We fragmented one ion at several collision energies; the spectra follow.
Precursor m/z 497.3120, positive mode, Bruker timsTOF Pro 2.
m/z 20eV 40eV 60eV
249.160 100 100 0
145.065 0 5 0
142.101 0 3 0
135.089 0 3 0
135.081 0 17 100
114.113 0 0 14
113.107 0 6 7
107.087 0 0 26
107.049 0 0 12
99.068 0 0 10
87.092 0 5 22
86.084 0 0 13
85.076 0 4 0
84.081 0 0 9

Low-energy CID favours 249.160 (C14H21N2O2+), whereas high-energy CID favours 135.081 (C9H11O+).
What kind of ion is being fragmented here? [2M+H]+
Which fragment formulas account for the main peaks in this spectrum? 249.160 C14H21N2O2+, 135.081 C9H11O+, 107.087 C8H11+, 107.049 C7H7O+, 87.092 C4H11N2+, 86.084 C4H10N2+
Predicted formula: C14H20N2O2
SMILES: Cc1ccccc1OC(C)C(=O)N1CCNCC1
